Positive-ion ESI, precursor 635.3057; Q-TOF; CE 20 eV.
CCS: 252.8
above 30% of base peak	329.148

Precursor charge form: [2M+Na]+
State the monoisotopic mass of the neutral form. 306.1580
From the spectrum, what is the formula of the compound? C16H22N2O4
Peak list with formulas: 329.148 C16H22N2NaO4+
